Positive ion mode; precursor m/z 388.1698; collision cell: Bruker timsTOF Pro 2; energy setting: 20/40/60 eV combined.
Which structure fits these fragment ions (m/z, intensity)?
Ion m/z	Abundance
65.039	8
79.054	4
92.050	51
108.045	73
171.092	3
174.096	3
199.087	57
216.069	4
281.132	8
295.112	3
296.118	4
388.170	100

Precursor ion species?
[M+H]+
What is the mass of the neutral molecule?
387.1617
The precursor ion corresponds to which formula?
C20H26N3O3S+
Which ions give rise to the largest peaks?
281.132 C14H21N2O2S+; 199.087 C12H11N2O+; 108.045 C6H6NO+; 92.050 C6H6N+; 65.039 C5H5+
Determine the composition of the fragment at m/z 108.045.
C6H6NO+
From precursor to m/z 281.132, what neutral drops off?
C6H5NO
Suggest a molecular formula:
C20H25N3O3S
What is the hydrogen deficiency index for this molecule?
10
Detected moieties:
amide; benzene ring; morpholine
Canonical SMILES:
c1(N=S2(=O)CCC3(CC2)CN(C(=O)c2c[nH]cc2C)CCO3)ccccc1
